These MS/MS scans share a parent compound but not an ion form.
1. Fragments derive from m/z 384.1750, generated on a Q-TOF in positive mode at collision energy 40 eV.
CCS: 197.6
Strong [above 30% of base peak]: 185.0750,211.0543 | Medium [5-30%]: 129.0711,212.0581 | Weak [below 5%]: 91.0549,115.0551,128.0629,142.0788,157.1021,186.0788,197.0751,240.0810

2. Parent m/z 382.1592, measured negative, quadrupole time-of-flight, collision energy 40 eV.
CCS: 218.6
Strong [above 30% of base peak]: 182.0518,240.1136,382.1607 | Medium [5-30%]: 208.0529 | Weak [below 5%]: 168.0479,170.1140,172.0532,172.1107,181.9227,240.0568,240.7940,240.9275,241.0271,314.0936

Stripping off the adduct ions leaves 383.1677 from 384.1750 as [M+H]+; 383.1665 from 382.1592 as [M-H]-.
Question: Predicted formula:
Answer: C21H25N3O2S
Question: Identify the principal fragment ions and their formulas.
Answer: from the [M+H]+ precursor, 185.0750 C8H13N2OS+, 157.1021 C12H13+, 129.0711 C10H9+
Question: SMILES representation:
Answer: O=C(Nc1ncc(C2CCOCC2)s1)N1CC2(CCC2)C1c1ccccc1
